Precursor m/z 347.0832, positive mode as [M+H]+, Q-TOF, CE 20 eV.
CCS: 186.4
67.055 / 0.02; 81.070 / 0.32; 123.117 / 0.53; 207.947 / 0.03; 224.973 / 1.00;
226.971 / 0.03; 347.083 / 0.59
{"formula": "C14H19ClN2O4S", "precursor_ion": "C14H20ClN2O4S+", "groups": "amide; sulfonamide; furan; aryl chloride", "smiles": "CC(NC(=O)c1cc(S(N)(=O)=O)c(Cl)o1)C1CC2CCC1C2"}
